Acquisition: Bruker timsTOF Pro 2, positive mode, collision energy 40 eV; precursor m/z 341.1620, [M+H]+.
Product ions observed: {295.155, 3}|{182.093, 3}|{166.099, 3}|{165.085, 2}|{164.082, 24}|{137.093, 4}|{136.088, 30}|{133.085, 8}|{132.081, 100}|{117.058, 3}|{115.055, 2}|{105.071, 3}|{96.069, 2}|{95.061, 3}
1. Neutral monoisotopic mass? 340.1535
2. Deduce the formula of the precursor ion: C18H21N4O3+
3. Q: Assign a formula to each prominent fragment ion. 164.082 C8H10N3O+; 136.088 C7H10N3+; 132.081 C9H10N+
4. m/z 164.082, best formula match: C8H10N3O+
5. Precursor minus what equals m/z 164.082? C10H11NO2
6. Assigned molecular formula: C18H20N4O3
7. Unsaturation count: 11
8. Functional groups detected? carboxylic acid, amide, benzene ring
9. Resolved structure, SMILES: n1c(C2CC2)nc(CC(=O)N2CCc3ccccc3C2C(=O)O)n1C
